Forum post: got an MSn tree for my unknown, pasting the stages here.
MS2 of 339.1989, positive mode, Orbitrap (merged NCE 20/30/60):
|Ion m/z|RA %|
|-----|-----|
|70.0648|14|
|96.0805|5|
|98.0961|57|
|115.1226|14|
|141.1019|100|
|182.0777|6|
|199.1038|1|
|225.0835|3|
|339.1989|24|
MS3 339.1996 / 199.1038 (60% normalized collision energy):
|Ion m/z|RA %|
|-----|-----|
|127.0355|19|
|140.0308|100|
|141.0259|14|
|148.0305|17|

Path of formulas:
C17H25F2N4O+, minus C7H12N2O gives C10H13F2N2+
- Adduct: [M+H]+
- Based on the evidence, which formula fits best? C17H24F2N4O
- Translate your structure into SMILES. CN1CCCC1CNC(=O)NC1CCN(c2ccc(F)cc2F)C1
